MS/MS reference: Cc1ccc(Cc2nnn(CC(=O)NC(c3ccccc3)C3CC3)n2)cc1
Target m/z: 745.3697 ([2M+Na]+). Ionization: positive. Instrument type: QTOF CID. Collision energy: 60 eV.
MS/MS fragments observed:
30-100%: 356.1721 | 5-30%: 131.0871, 154.0625, 154.0679, 154.0752, 196.0749, 226.0979, 252.1121, 356.1501, 356.1840, 358.1644
